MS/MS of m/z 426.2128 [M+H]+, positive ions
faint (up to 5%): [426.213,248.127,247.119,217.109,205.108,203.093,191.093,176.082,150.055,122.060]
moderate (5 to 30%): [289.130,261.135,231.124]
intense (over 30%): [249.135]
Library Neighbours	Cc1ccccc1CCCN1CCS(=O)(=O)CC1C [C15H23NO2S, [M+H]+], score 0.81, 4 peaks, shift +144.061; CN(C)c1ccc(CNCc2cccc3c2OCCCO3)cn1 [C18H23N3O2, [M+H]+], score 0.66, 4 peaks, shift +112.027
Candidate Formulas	C19H31ClF3N3O2 (-0.4 ppm), C19H33F2NO5S (+1.8 ppm), C22H27N5O4 (-1.8 ppm), C15H32F4N3O4P (-2.7 ppm), C11H28F4N9O2P (+3.7 ppm); 48 CHNOPSFCl formulas within 5 ppm
Formula	C22H27N5O4
Groups	amide; benzene ring; morpholine; pyrimidine
Smiles	CCOc1ccc(NC(=O)Cn2c(N3CCOCC3)nc3cc(C)n(C)c3c2=O)cc1
Name	2-[5,6-DIMETHYL-2-(MORPHOLIN-4-YL)-4-OXO-3H,4H,5H-PYRROLO[3,2-D]PYRIMIDIN-3-YL]-N-(4-ETHOXYPHENYL)ACETAMIDE
Instrument	Orbitrap ID-X
Collision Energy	NCE 45%
